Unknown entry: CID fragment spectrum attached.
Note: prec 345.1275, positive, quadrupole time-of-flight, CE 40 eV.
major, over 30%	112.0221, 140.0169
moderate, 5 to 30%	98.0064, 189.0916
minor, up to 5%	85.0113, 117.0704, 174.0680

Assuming [M+H]+, what neutral mass results? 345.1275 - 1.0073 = 344.1202 Da.
Accurate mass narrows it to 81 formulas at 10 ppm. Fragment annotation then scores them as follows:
C11H20N8OS2 +0.2 ppm, 100%
C13H15F3N6O2 -1.8 ppm, 100%
C18H20N2O3S +2.2 ppm, 100%
C16H17FN6S -5.0 ppm, 100%
Coverage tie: C18H20N2O3S and C11H20N8OS2. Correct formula C18H20N2O3S, mass error +2.2 ppm, RDBE 10.
Interpretation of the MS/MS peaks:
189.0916 C12H13O2+, loss of C6H8N2OS
140.0169 C6H6NOS+, loss of C12H15NO2
112.0221 C5H6NS+, loss of C13H15NO3
98.0064 C4H4NS+, loss of C14H17NO3
Structural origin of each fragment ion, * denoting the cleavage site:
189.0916 *CCCC(*)c1cccc2c1OCCO2
140.0169 *C(=O)CCc1cscn1
112.0221 *CCc1cscn1
98.0064 *Cc1cscn1
Everything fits O=C(CCc1cscn1)N1CCCC1c1cccc2c1OCCO2, a C18H20N2O3S molecule.
